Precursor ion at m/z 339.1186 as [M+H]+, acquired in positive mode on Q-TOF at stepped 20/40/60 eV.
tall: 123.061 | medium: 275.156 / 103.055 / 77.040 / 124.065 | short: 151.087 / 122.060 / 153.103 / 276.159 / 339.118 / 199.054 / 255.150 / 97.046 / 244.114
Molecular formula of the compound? C16H19FN2O3S
What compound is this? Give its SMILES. COc1cccc(CN(C)S(=O)(=O)Cc2ccc(C)cc2F)n1
